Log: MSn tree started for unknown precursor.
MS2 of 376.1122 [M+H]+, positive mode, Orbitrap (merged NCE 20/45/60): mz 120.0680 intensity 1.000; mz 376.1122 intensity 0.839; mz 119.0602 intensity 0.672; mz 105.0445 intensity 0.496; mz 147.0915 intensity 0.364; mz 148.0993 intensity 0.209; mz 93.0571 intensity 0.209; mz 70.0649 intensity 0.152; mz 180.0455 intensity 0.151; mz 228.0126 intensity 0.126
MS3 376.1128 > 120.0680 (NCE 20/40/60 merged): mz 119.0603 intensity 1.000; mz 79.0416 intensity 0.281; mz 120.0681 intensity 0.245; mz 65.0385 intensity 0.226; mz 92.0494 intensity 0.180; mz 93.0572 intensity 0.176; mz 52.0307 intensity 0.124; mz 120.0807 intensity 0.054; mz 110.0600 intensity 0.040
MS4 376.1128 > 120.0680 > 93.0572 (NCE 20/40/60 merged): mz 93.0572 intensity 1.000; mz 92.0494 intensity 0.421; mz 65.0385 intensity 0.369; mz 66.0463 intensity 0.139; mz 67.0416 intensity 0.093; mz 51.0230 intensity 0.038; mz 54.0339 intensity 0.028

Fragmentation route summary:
C18H19FN3O3S+ -(C11H11FNO3S)-> C7H8N2+ -(CHN)-> C6H7N+
FORMULA	C18H18FN3O3S
SMILES	O=C1CCc2cc(S(=O)(=O)N3CCCC3c3cccnc3)c(F)cc2N1
